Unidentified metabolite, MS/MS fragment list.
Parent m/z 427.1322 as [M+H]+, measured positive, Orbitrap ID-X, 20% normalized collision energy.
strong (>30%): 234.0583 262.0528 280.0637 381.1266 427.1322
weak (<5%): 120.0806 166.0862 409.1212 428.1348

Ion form [M+H]+; neutral M computed as 427.1322 - 1.0073 = 426.1249.
123 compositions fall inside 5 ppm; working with C22H22N2O5S (0.0 ppm; RDBE 13).
Fragment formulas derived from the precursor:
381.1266 C21H21N2O3S+, loss of formic acid (or H2O + CO) (CH2O2)
262.0528 C13H12NO3S+, loss of C9H11NO2
234.0583 C12H12NO2S+, loss of C10H11NO3
120.0806 C8H10N+, loss of C14H13NO5S; phenylalanine immonium
Structural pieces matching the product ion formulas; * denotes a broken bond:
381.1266 *C(Cc1ccccc1)NC(=O)Cc1csc(-c2cccc(OC)c2OC)n1
262.0528 *C(=O)Cc1csc(-c2cccc(OC)c2OC)n1
234.0583 *Cc1csc(-c2cccc(OC)c2OC)n1
120.0806 *NC(*)Cc1ccccc1
Structure: COc1cccc(-c2nc(CC(=O)NC(Cc3ccccc3)C(=O)O)cs2)c1OC (C22H22N2O5S).
